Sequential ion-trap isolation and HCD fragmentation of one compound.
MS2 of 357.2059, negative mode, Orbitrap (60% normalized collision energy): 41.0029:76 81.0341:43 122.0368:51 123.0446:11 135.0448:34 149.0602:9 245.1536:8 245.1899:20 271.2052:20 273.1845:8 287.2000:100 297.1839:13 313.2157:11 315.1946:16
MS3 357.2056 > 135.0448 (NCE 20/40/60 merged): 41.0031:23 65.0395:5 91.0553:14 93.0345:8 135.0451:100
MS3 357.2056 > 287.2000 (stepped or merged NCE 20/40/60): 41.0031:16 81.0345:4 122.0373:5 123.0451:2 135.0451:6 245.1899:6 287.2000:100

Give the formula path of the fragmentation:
C22H29O4- -(C14H22O2)-> C8H7O2-
Determine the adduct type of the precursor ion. [M-H]-. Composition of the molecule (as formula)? C22H30O4. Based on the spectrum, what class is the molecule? Benzenediols. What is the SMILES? Oc1cc(O)cc(CCCCCCCCCCc2cc(O)cc(O)c2)c1.
